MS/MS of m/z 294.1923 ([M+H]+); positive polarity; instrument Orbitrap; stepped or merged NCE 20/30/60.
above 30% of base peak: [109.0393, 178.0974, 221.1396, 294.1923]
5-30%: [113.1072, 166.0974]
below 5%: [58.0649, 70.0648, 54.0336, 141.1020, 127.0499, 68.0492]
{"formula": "C14H23N5O2", "smiles": "N1(C(=O)c2ccnn2C)CCCN(CC(=O)NCC)CC1"}
